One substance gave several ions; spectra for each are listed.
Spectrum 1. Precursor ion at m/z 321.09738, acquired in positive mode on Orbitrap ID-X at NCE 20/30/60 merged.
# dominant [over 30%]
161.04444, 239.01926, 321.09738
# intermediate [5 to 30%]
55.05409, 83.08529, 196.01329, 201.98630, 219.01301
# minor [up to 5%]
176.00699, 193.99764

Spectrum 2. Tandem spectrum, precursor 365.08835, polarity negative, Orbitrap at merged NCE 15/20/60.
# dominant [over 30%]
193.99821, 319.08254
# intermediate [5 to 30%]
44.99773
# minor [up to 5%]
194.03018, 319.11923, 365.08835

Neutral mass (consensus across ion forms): 320.0901 from 321.09738 as [M+H]+, 320.0901 from 365.08835 as [M+HCOO]-
MolecularFormula: C14H16ClF3N2O. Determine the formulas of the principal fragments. from the [M+HCOO]- precursor, 319.08254 C14H15ClF3N2O-, 193.99821 C7H4ClF3N-. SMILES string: c1(C(F)(F)F)cc(NC(=O)NC2CCCCC2)ccc1Cl.
